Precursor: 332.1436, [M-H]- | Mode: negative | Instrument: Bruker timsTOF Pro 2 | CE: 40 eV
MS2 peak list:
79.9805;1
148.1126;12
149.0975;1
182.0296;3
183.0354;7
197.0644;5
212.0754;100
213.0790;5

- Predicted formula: C17H23N3O2S
- What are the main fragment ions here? 212.0754 C10H14NO2S-; 197.0644 C10H13O2S-; 183.0354 C8H9NO2S-; 182.0296 C8H8NO2S-
- What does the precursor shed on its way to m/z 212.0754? C7H8N2
- Which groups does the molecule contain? sulfonamide; benzene ring
- Resolved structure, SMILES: c1cc(C(C)CC)ccc1S(=O)(=O)NC(C)c1nccnc1C
